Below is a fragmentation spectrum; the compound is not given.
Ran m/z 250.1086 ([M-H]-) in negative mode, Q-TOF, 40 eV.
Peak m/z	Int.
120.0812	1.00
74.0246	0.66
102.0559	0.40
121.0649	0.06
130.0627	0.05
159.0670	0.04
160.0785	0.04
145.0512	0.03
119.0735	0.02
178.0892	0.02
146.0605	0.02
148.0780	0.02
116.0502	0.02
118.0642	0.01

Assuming [M-H]-, what neutral mass results? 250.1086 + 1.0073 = 251.1159 Da.
Within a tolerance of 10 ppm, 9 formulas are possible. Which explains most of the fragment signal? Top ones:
C13H17NO4 +0.5 ppm, 98%
C10H18FNO5 -4.1 ppm, 53%
C7H18N5O3P +4.6 ppm, 99%
C14H13N5 -4.9 ppm, 50%
C11H14FN5O -9.4 ppm, 96%
Tied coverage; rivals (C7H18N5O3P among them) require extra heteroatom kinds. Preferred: C13H17NO4, +0.5 ppm, RDBE 6.
Peak-by-peak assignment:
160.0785 C10H10NO-, loss of C3H6O3
121.0649 C8H9O-, loss of C5H7NO3
120.0812 C8H10N-, loss of C5H6O4
102.0559 C4H8NO2-, loss of C9H8O2
74.0246 C2H4NO2-, loss of C11H12O2
Substructure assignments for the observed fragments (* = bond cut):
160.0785 *CC(=O)Nc1cc(*)c(C)cc1C
120.0812 *Nc1cc(*)c(C)cc1C
102.0559 *NC(=O)COCC
74.0246 *NC(=O)CO*
Record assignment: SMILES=CCOCC(=O)Nc1cc(C(=O)O)c(C)cc1C; formula=C13H17NO4
